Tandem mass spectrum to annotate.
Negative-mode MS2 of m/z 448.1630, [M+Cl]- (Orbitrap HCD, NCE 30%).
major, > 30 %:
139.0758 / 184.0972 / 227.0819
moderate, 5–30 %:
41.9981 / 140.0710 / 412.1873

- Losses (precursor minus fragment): ClH (hydrogen chloride) to 412.1873
- What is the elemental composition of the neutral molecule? C22H27N3O5
- Structure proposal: O1CCC(C(CCO)NC(=O)Nc2ccc(Oc3ccccc3C(N)=O)cc2)CC1
